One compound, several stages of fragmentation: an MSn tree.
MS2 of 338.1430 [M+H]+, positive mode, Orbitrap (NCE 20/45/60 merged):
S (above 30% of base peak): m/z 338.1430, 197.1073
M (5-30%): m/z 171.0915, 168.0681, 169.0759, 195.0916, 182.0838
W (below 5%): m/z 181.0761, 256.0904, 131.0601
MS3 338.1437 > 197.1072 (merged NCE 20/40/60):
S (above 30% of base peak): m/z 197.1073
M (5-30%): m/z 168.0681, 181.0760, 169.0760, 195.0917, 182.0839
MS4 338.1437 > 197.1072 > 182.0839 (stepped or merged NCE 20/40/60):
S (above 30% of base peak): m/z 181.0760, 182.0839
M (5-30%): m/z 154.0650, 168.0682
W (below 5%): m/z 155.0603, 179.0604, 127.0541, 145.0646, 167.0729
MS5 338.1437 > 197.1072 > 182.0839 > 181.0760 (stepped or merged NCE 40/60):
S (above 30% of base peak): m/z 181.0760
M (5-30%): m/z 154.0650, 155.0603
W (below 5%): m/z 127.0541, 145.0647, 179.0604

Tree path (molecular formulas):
C18H20N5S+ -(C5H7N3S)-> C13H13N2+ -(CH3)-> C12H10N2+ -(H)-> C12H9N2+
Write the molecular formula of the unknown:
C18H19N5S
Compound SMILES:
C1CN(c2nnc(C3CC3)s2)CCC1c1ccc2cccnc2n1
